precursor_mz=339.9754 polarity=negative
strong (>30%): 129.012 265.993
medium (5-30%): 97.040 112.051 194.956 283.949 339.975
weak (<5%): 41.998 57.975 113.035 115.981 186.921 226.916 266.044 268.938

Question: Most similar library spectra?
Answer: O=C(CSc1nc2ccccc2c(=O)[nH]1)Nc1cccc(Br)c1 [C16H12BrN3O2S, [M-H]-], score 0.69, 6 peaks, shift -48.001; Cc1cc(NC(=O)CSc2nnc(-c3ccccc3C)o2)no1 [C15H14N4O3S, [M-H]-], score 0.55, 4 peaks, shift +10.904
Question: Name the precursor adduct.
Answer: [M-H]-
Question: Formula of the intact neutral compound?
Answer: C12H12BrN3O2S
Question: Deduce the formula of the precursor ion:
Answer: C12H11BrN3O2S-
Question: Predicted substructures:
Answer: amide; thioether; benzene ring; aryl bromide
Question: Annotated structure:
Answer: CCc1nnc(SCC(=O)Nc2cccc(Br)c2)o1
Question: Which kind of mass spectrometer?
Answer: Orbitrap ID-X
Question: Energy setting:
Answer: NCE 20%
